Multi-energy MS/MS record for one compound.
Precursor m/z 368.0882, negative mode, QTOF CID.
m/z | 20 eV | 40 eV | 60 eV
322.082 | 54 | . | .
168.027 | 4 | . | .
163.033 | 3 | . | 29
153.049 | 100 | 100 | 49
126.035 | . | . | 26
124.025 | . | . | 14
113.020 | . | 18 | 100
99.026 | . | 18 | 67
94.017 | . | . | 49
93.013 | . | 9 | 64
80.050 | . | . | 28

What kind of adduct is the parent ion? [M+HCOO]-. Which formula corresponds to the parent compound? C15H15F2N3OS. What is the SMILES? O=C(NCc1csc(C2CC2)n1)NCc1cc(F)ccc1F.
